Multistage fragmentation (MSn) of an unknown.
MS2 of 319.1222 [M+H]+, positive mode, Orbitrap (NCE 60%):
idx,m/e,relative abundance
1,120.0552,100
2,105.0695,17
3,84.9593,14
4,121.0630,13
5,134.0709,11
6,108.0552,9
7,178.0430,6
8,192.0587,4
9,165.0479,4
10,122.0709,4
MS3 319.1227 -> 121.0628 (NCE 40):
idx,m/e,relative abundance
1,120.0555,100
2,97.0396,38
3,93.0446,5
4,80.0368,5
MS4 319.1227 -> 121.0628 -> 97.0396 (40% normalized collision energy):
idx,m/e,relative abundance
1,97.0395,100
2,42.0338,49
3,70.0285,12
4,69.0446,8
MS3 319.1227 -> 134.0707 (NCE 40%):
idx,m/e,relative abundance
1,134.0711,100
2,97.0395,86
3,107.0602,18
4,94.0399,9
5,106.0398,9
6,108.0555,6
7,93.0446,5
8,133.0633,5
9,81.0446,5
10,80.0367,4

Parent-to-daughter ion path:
C15H19N4O2S+ -(C9H12NO2S)-> C6H7N3+
C15H19N4O2S+ -(C8H11NO2S)-> C7H8N3+
Q: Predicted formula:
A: C15H18N4O2S
Q: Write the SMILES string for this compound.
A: Cc1ccc(C)c(S(=O)(=O)N2CC(Nc3ncccn3)C2)c1
